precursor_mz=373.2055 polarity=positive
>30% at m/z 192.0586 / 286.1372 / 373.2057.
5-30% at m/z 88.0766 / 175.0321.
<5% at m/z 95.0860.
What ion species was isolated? [M+H]+. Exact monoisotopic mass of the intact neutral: 372.1973. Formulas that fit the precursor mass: C20H28N4OS (-0.4 ppm), C18H30FN2O3P (+1.1 ppm), C17H26F2N4O3 (+2.5 ppm); 60 CHNOPSFCl formulas within 10 ppm. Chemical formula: C17H26F2N4O3. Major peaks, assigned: 286.1372 C13H18F2N3O2+; 192.0586 C6H8F2N3O2+; 175.0321 C6H5F2N2O2+; 88.0766 C4H10NO+. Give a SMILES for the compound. Cn1nc(C(=O)NCC2(N3CCOCC3)CCCCC2)cc1OC(F)F. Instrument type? Bruker timsTOF Pro 2. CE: 20 eV. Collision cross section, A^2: 187.0.
